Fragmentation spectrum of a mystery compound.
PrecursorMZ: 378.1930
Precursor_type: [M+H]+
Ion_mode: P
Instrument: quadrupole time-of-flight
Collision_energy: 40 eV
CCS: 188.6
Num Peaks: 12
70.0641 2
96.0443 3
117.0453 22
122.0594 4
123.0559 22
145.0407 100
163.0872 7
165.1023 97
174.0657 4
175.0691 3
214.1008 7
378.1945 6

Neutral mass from [M+H]+: 378.1930 - 1.0073 = 377.1857 Da.
Of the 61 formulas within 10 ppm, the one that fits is C21H23N5O2 (+1.5 ppm, RDBE 13).
Product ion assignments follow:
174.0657 C9H8N3O+, loss of C12H16N2O
165.1023 C9H13N2O+, loss of C12H11N3O
163.0872 C9H11N2O+, loss of C12H13N3O
145.0407 C8H5N2O+, loss of C13H19N3O
123.0559 C6H7N2O+, loss of C15H17N3O
122.0594 C7H8NO+, loss of C14H16N4O
117.0453 C7H5N2+, loss of C14H19N3O2
Which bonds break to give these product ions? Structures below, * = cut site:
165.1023 *Oc1cccnc1N1CCCC1
163.0872 *Oc1cccnc1N1CCCC1
145.0407 *C(=O)c1ccn2cncc2c1
117.0453 *c1ccn2cncc2c1
Assigned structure O=C(c1ccn2cncc2c1)N1CCC(Oc2cccnc2N2CCCC2)C1; molecular formula C21H23N5O2.
